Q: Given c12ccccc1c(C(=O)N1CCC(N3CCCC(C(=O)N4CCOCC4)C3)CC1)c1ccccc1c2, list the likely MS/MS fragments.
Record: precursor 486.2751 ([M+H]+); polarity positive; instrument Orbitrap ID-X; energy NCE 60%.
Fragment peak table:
```text
205.0650 [100] C15H9O+
177.0700 [20] C14H9+
```
